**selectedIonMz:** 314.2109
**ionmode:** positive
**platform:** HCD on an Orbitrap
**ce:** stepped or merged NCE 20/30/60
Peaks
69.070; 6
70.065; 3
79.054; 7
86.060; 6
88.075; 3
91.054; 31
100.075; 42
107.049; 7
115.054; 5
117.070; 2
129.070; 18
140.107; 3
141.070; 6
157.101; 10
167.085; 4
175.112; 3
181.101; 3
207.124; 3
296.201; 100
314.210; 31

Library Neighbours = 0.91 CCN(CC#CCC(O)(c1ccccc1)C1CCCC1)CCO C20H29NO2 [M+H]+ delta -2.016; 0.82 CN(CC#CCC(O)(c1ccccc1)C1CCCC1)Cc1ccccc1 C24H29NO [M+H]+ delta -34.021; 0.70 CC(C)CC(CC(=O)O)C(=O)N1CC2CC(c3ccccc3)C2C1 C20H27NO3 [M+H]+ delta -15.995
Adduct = [M+H]+
Formula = C20H27NO2
Rdbe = 8
Groups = alcohol, tertiary amine, benzene ring, morpholine, alkyne
Smiles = c1ccccc1C(O)(CC#CCN1CCOCC1)C1CCCC1
Name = 1-cyclopentyl-5-(morpholin-4-yl)-1-phenylpent-3-yn-1-ol
